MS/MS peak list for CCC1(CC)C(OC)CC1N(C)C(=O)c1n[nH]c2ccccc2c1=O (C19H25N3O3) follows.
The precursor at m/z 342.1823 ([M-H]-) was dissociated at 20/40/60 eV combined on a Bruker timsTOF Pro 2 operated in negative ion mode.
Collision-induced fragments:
dominant (over 30%) at m/z 145.041 228.078 342.183.
intermediate (5 to 30%) at m/z 116.039.
minor (up to 5%) at m/z 158.048 202.063 284.142.
CCS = 185.4
